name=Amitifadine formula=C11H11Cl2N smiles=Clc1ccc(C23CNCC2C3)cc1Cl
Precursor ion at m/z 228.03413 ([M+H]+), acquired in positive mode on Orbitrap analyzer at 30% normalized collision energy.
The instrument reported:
56.04953=4 | 69.05728=2 | 141.07004=3 | 158.97636=54 | 175.03117=6 | 176.03894=57 | 182.97653=3 | 184.99208=6 | 185.98737=6 | 186.99519=100 |
193.06563=2 | 211.00790=23 | 228.03436=51
